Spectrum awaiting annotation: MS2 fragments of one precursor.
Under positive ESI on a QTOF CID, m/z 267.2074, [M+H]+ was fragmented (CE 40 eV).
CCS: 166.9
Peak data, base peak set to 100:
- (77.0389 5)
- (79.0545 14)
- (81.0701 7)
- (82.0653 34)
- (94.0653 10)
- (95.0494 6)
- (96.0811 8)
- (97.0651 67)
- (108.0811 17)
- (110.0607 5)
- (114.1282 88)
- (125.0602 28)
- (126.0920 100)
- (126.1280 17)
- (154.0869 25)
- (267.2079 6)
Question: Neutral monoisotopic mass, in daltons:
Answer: 266.1994
Question: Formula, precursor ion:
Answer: C15H27N2O2+
Question: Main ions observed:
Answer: 126.0920 C7H12NO+, 125.0602 C7H9O2+, 114.1282 C7H16N+, 97.0651 C6H9O+, 82.0653 C5H8N+
Question: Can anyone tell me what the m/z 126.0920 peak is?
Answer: C7H12NO+
Question: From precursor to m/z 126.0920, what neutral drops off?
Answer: C8H15NO
Question: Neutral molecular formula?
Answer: C15H26N2O2
Question: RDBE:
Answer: 4
Question: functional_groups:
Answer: amide, secondary amine, piperidine, pyrrolidine
Question: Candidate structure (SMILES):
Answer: CC1(C)CCN(C(=O)C23CNCC2CCOC3)CC1
Question: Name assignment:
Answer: rac-1-[(3aR,7aR)-octahydropyrano[3,4-c]pyrrole-3a-carbonyl]-4,4-dimethylpiperidine
